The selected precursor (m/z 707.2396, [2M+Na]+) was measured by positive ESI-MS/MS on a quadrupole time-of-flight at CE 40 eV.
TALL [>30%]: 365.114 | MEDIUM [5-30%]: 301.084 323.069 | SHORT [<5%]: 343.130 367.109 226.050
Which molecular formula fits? C15H22N2O5S
Unsaturation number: 6
Substructures: ester, amide, sulfonamide, benzene ring
Write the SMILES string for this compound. CC(C)NS(=O)(=O)c1cccc(C(=O)NCC(=O)OC(C)C)c1
